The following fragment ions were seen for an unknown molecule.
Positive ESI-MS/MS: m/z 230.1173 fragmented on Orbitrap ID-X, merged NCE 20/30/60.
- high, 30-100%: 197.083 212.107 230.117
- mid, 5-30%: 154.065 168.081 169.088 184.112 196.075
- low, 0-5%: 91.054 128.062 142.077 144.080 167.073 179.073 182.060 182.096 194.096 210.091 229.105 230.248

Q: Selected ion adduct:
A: [M+H]+
Q: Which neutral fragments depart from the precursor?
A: H2O (water) to 212.107; CH2O2 (formic acid (or H2O + CO)) to 184.112
Q: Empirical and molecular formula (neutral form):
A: C14H15NO2
Q: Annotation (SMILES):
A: Cc1ccc(-n2c(C)ccc2C)c(C(=O)O)c1
